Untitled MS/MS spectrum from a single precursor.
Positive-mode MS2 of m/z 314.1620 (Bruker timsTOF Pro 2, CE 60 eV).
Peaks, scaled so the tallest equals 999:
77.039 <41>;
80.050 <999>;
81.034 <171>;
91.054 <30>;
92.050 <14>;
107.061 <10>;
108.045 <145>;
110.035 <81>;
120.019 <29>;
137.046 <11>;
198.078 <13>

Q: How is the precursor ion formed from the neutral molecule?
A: [M+H]+
Q: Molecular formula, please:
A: C16H19N5O2
Q: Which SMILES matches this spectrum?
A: n1c(Cn2cnc3c(cnn3C(C)C)c2=O)cccc1OCC
